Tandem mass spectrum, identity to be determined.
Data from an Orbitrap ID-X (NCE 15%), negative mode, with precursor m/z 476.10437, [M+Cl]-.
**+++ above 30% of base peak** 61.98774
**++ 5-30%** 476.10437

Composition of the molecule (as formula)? C20H22F3N3O3S. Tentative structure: O=C(NCCS(=O)(=O)N1CCN(c2ccccc2)CC1)c1ccccc1C(F)(F)F.
